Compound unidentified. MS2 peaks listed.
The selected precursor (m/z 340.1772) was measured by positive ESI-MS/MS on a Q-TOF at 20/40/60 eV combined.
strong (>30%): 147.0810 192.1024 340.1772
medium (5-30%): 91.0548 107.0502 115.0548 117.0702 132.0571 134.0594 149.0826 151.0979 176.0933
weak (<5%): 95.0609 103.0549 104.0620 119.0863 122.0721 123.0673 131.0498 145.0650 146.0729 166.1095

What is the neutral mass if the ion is [M+H]+? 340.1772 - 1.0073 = 339.1699 Da.
Of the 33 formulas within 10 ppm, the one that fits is C18H21N5O2 (+1.2 ppm, RDBE 11).
MS2 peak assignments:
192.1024 C11H14NO2+, loss of C7H8N4
176.0933 C8H10N5+, loss of C10H12O2
149.0826 C7H9N4+, loss of C11H13NO2
147.0810 C10H11O+, loss of C8H11N5O
117.0702 C9H9+, loss of C9H13N5O2
115.0548 C9H7+, loss of C9H15N5O2
91.0548 C7H7+, loss of C11H15N5O2; benzyl/tropylium
Compound: CCc1nn(C)c2[nH]nc(NC(=O)C3CCc4ccc(OC)cc43)c12; Formula: C18H21N5O2
